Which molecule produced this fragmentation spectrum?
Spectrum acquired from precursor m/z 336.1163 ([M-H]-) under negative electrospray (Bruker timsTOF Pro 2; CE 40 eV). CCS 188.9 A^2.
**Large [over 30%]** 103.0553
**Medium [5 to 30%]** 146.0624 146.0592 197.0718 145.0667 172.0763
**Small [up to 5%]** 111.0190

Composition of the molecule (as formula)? C19H16FN3O2. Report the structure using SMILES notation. C=Cc1ccc(C(=O)NC(C)c2nc(-c3cccc(F)c3)no2)cc1. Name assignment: 4-ethenyl-N-{1-[3-(3-fluorophenyl)-1,2,4-oxadiazol-5-yl]ethyl}benzamide.
